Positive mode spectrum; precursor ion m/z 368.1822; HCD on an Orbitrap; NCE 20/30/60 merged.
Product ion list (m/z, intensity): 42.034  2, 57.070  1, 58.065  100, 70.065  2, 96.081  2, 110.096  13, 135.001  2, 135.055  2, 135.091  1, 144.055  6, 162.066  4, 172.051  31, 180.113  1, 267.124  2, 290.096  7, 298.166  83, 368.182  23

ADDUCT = [M+H]+
NEUTRAL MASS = 367.1757
FORMULA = C18H21N7O2
SMILES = O=C(NCC1CCCN(Cc2ncon2)C1)c1cccc(-n2cncn2)c1
